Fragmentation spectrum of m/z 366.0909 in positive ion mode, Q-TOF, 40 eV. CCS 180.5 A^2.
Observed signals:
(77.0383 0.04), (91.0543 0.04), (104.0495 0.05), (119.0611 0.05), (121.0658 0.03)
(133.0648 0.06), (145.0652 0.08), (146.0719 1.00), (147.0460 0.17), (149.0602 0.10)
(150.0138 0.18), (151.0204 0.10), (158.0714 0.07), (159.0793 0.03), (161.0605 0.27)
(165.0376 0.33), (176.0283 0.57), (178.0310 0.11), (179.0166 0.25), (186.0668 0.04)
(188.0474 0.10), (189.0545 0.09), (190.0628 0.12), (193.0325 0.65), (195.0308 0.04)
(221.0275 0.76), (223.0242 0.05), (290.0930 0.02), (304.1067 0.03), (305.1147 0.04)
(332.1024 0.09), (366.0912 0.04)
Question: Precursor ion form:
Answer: [M+H]+
Question: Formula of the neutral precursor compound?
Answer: C19H15N3O3S
Question: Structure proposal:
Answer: COc1ccc2c(CSc3nncn3-c3ccccc3)cc(=O)oc2c1
